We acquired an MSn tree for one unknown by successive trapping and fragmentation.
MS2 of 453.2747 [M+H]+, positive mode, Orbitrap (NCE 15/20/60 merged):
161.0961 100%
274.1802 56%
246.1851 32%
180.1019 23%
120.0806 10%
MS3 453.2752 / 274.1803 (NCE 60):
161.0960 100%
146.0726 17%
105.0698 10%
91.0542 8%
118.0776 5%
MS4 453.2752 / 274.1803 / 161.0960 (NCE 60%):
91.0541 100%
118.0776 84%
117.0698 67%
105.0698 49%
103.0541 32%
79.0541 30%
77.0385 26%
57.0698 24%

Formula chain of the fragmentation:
C27H37N2O4+, minus C10H13NO2 gives C17H24NO2+, minus C6H11NO gives C11H13O+
FORMULA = C27H36N2O4
SMILES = O=C(OC)C(Cc1ccccc1)NC(=O)C(CC(C)C)NC(=O)c1ccc(C(C)(C)C)cc1
